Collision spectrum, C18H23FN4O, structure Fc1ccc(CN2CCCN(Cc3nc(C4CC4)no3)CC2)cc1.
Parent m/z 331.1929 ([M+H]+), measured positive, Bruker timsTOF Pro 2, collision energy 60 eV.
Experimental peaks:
>30%: 109.0452 [C7H6F+]
5-30%: 83.0293 / 91.0544 [C7H7+] / 103.0544 [C8H7+] / 130.0656 [C9H8N+] / 131.0496 / 158.0610
<5%: 77.0388 [C6H5+] / 82.0652 [C5H8N+] / 84.0815 [C5H10N+] / 105.0700 / 117.0704 [C9H9+] / 123.0611 [C8H8F+]
